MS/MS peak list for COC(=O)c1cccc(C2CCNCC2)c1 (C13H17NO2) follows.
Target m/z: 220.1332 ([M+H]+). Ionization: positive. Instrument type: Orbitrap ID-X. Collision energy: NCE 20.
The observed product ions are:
188.107 | 0.15 [C12H14NO+]
220.133 | 1.00 [C13H18NO2+]
